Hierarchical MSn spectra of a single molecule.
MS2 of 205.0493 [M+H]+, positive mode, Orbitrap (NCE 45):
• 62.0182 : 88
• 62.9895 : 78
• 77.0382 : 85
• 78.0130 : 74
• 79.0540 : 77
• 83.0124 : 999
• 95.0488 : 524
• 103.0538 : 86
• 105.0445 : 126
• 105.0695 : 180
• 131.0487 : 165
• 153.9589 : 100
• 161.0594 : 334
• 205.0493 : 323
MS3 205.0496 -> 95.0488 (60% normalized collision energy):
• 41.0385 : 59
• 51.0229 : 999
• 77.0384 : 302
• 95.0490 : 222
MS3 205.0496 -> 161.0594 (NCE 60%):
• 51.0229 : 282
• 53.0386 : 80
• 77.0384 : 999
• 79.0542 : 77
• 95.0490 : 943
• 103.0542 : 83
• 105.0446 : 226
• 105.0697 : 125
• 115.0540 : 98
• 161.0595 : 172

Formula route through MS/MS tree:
C11H9O4+ -(CO2)-> C10H9O2+
1. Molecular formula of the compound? C11H8O4
2. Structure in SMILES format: Cc1c(C(=O)O)oc2ccccc2c1=O
